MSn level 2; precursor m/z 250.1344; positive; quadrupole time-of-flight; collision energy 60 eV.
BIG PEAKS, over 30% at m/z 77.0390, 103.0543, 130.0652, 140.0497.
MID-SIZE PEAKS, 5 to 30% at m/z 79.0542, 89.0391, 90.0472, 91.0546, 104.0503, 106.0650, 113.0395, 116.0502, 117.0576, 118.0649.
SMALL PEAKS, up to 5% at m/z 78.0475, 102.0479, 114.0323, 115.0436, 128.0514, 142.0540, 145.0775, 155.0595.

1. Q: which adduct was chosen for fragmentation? [M+H]+
2. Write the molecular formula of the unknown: C16H15N3
3. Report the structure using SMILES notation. c1ccc(NCc2c[nH]nc2-c2ccccc2)cc1
